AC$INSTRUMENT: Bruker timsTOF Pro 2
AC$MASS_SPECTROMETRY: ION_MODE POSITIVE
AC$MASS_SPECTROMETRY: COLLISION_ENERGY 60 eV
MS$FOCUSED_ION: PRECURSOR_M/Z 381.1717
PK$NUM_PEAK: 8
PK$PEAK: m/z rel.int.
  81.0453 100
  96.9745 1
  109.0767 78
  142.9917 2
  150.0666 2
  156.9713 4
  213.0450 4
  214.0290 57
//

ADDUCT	[M+H]+
FORMULA	C16H24N6O3S
GROUPS	amide, sulfonamide, pyrazole
SMILES	C(C)n1cc(CN(C(=O)c2cc3n(n2)CCN(C)S3(=O)=O)C(C)C)cn1
